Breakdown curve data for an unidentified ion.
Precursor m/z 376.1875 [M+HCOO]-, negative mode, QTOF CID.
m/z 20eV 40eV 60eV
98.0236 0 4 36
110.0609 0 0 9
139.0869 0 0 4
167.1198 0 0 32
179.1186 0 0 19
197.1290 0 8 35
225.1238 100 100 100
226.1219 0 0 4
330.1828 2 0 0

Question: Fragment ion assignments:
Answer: 225.1238 C11H17N2O3-, 197.1290 C10H17N2O2-, 179.1186 C10H15N2O-, 167.1198 C9H15N2O-, 98.0236 C4H4NO2-
Question: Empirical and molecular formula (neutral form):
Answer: C18H25N3O3
Question: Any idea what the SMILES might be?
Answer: O=C(NCCCN1CCOCC1)C1CC(=O)N(c2ccccc2)C1
